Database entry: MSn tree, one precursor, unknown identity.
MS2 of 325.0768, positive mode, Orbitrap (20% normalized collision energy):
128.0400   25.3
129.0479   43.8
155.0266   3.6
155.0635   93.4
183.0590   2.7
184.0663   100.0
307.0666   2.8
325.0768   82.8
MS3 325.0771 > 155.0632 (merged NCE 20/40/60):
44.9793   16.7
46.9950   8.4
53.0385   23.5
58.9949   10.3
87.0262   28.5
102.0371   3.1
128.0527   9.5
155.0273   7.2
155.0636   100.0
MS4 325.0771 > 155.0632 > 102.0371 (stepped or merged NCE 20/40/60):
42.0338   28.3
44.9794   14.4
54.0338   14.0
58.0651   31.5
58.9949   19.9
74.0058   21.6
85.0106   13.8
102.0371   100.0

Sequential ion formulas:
C15H18ClN2O2S+ -(C8H7ClO2)-> C7H11N2S+ -(C3H3N)-> C4H8NS+
Q: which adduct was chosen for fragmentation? [M+H]+
Molecular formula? C15H17ClN2O2S
Tentative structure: Cc1cc(Cl)ccc1OC(C)C(=O)Nc1nc(C)c(C)s1
Library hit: 2-(4-chloro-2-methylphenoxy)-N-(4,5-dimethyl-1,3-thiazol-2-yl)propanamide
